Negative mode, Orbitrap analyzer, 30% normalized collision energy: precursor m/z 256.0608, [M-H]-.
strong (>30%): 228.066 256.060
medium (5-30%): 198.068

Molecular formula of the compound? C14H11NO4. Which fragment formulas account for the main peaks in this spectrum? 228.066 C13H10NO3-, 198.068 C13H10O2-. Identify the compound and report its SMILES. O=Cc1cc(Cc2ccccc2)cc([N+](=O)[O-])c1O.
